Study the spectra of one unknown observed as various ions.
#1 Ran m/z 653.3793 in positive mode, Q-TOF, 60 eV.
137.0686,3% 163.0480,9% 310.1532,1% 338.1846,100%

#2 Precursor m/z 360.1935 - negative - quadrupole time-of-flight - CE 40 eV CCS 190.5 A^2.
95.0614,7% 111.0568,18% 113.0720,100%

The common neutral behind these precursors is 315.1950 from 653.3793 as [2M+Na]+, 315.1953 from 360.1935 as [M+HCOO]-.
{"formula": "C18H25N3O2", "fragments": "from the [2M+Na]+ precursor, 338.1846 C18H25N3NaO2+, 163.0480 C6H8N2NaO2+, 137.0686 C5H10N2NaO+", "smiles": "O=C(CNC(=O)NCC1(Cc2ccccc2)CCC1)NC1CC1"}
